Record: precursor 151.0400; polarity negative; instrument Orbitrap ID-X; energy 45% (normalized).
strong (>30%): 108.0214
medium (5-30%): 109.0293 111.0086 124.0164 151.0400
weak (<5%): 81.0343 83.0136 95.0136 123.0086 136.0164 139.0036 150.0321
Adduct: [M-H]-
Formula: C8H8O3
Smiles: CC(=O)c1ccc(O)c(O)c1
Name: 3',4'-Dihydroxyacetophenone
